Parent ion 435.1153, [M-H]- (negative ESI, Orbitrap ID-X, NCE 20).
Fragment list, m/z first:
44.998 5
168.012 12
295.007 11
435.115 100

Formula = C21H25ClN2O4S
Precursor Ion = C21H24ClN2O4S-
Fragments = 168.012 C7H6NO2S-
Name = 4-[2-(1-azepanyl)-2-oxoethoxy]-N-benzyl-3-chlorobenzenesulfonamide
Smiles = O=C(COc1ccc(S(=O)(=O)NCc2ccccc2)cc1Cl)N1CCCCCC1
